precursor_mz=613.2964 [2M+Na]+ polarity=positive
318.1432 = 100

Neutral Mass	295.1532
Formula	C14H21N3O4
Instrument	Bruker timsTOF Pro 2
Collision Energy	20 eV
Ccs	241.8
